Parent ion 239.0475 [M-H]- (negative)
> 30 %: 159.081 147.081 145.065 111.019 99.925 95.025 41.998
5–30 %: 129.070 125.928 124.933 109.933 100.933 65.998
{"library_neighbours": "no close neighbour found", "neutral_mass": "240.0553", "formula": "C12H13ClO3", "smiles": "O=C(O)C1(c2ccc(Cl)cc2)CCOCC1", "instrument": "Orbitrap ID-X", "collision_energy": "NCE 60%"}
